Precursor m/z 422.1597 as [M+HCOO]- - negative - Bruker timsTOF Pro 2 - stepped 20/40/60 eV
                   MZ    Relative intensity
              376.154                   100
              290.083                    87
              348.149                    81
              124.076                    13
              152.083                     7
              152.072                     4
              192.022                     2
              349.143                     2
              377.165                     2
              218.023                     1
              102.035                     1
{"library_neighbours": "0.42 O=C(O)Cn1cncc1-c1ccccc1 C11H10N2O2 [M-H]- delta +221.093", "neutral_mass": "377.1619", "formula": "C18H24ClN5O2", "fragments": "376.154 C18H23ClN5O2-, 152.083 C7H10N3O-", "rdbe": "9", "groups": "amide, tertiary amine, benzene ring, aryl chloride", "name": "N-[1-(4-chlorophenyl)-2-(dimethylamino)ethyl]-1-(oxan-4-yl)-1H-1,2,3-triazole-4-carboxamide", "smiles": "CN(C)CC(NC(=O)c1cn(C2CCOCC2)nn1)c1ccc(Cl)cc1"}
